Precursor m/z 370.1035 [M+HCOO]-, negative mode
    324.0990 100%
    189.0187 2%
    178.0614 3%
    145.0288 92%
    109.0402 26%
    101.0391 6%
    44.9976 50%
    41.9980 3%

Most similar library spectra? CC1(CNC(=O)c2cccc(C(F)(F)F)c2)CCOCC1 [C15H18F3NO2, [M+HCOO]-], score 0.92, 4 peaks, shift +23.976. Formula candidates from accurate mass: C11H16N7O3P (+0.2 ppm), C12H15F4N3O3 (+1.1 ppm), C17H15N3O4 (-2.9 ppm), C7H19ClF3N7S (-3.2 ppm), C11H20ClN3O6 (+3.8 ppm); 28 CHNOPSFCl formulas within 5 ppm. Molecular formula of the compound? C17H15N3O4. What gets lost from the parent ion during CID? CH2O2 (formic acid from the adduct) to 324.0990. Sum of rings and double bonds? 12. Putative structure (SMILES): n1(CCNC(=O)c2cc(=O)c3ccccc3o2)nc(C)ccc1=O. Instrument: Orbitrap ID-X. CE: NCE 15/20/60 merged.
